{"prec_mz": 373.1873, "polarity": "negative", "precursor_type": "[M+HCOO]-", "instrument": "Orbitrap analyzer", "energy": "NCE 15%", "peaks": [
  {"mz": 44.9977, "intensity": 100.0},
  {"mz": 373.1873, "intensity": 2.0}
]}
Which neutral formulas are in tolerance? C14H29FO7 (-1.9 ppm), C18H24N4O2 (-2.5 ppm), C11H29FN6S2 (+3.6 ppm); 17 CHNOPSFCl formulas within 5 ppm. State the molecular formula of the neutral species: C18H24N4O2. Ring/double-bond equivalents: 9. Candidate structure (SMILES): O=C(NCc1cnn2ccccc12)NC1CCOC2(CCCC2)C1.
